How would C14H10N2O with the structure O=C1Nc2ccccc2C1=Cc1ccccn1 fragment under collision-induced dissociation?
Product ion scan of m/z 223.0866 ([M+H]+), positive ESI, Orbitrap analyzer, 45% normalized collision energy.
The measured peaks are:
96.044: 99
117.057: 25 C8H7N+
167.073: 23
168.081: 88
195.092: 601 C13H11N2+
205.076: 999 C14H9N2+
223.087: 399 C14H11N2O+
